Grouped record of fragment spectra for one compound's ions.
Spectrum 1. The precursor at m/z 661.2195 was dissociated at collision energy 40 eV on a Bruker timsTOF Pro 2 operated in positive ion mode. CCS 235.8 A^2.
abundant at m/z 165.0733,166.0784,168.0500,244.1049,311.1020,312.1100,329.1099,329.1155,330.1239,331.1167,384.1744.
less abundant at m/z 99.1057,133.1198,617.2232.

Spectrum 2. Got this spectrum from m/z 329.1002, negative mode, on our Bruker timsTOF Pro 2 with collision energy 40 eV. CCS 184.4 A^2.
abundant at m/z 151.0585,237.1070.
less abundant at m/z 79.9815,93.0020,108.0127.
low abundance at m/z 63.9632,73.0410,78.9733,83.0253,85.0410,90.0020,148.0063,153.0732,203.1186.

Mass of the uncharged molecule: 330.1061 from 661.2195 as [2M+H]+; 330.1075 from 329.1002 as [M-H]-.
Question: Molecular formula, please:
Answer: C14H22N2O3S2
Question: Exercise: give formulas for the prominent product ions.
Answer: from the [2M+H]+ precursor, 165.0733 C10H13S+
Question: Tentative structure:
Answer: CCS(=O)(=O)NCC(=O)NCc1cc2c(s1)CCCCC2
